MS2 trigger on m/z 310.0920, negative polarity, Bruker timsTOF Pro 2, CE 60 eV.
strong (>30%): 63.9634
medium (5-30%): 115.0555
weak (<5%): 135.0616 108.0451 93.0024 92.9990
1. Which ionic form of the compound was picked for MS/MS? [M-H]-
2. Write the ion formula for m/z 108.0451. C6H6NO-
3. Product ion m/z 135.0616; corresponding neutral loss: C6H9NO3S
4. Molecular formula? C15H18FNO3S
5. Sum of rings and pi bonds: 7
6. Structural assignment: c1c(F)cccc1C1(C(=O)NC2CCS(=O)(=O)C2C)CC1
7. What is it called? 1-(3-fluorophenyl)-N-[(2S,3S)-2-methyl-1,1-dioxo-1lambda6-thiolan-3-yl]cyclopropane-1-carboxamide
